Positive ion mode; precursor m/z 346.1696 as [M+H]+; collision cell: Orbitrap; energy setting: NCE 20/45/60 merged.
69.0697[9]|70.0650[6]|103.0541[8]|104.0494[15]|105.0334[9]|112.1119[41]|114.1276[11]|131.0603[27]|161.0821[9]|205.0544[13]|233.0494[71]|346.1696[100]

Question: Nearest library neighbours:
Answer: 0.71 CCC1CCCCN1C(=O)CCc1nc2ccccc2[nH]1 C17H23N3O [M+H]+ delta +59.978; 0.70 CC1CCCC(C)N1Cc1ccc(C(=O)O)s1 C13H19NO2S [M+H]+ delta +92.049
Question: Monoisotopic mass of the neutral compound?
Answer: 345.1623
Question: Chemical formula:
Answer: C17H23N5OS
Question: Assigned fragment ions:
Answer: 233.0494 C10H9N4OS+, 205.0544 C9H9N4S+, 161.0821 C8H9N4+, 114.1276 C7H16N+, 112.1119 C7H14N+, 105.0334 C7H5O+, 104.0494 C7H6N+, 69.0697 C5H9+
Question: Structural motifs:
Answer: amide, thioether, benzene ring, piperidine
Question: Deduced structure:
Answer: CC1CCCC(C)N1C(=O)CSc1nnc(-c2ccccc2)n1N
Question: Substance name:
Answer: 2-[(4-amino-5-phenyl-4H-1,2,4-triazol-3-yl)sulfanyl]-1-(2,6-dimethylpiperidin-1-yl)ethanone
